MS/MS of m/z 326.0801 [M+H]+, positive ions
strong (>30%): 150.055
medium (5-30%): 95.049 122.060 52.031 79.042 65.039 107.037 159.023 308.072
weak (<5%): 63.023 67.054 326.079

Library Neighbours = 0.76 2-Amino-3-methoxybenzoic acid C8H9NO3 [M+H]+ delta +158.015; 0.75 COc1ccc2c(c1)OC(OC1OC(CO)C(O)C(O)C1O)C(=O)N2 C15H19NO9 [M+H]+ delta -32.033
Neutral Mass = 325.0732
Candidate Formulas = C13H15N3O5S (-1.3 ppm), C9H18ClF2NO7 (-3.6 ppm), C12H18F2NO3PS (+4.7 ppm); 40 CHNOPSFCl formulas within 5 ppm
Formula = C13H15N3O5S
Fragments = 159.023 C5H7N2O2S+, 150.055 C8H8NO2+, 122.060 C7H8NO+, 107.037 C6H5NO+, 95.049 C6H7O+, 79.042 C5H5N+
Smiles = COc1ccc(C(=O)O)c(NS(=O)(=O)c2cn(C)nc2C)c1
Instrument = Orbitrap ID-X, MSn scans merged into one pseudo-MS2
Collision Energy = merged NCE 15/20/40/60
